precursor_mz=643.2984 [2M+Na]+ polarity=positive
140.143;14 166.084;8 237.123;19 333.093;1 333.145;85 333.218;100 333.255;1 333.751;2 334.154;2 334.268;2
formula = C16H18N6O
precursor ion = C32H36N12NaO2+
smiles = c1(-c2cccc(NC(=O)c3cnn(C(C)(C)C)c3)c2)nnc[nH]1
instrument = Bruker timsTOF Pro 2
collision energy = stepped 20/40/60 eV
ccs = 257.7
